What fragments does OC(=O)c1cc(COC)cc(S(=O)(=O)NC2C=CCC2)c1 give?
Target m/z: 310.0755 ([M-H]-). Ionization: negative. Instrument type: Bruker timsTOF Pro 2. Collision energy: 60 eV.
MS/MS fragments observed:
"M/Z","rel. int.","annotation"
"63.9626","100.0","O2S-"
"64.9703","31.6","HO2S-"
"80.0509","3.6","C5H6N-"
"128.0161","8.4","C5H6NOS-"
"136.0543","2.4","C8H8O2-"
"146.0286","50.4","C5H8NO2S-"
"154.0047","2.5",""
"184.0199","3.9",""
